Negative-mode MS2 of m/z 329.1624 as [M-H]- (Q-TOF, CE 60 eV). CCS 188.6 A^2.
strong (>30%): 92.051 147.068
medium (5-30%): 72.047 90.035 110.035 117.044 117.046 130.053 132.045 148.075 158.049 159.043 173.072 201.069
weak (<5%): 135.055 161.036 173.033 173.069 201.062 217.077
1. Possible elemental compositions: C17H22N4O3 (+1.5 ppm), C17H30O2S2 (+2.9 ppm), C15H19FN8 (-6.0 ppm), C17H22F4N2 (-6.8 ppm), C13H28ClFN2O4 (-7.5 ppm); 39 CHNOPSFCl formulas within 10 ppm
2. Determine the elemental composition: C17H22N4O3
3. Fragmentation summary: 148.075 C9H10NO-, 110.035 C4H4N3O-, 92.051 C6H6N-, 90.035 C6H4N-, 72.047 C3H6NO-
4. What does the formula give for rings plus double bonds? 9
5. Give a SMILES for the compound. CCC(=O)Nc1cccc(C(=O)NC(c2nc(C)no2)C(C)C)c1
